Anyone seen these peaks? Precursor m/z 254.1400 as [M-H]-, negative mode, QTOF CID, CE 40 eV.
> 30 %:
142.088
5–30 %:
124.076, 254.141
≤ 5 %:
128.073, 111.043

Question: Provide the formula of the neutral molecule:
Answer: C13H21NO4
Question: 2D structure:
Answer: O1CCCC1CC(=O)NC1CCC(C(=O)O)CC1
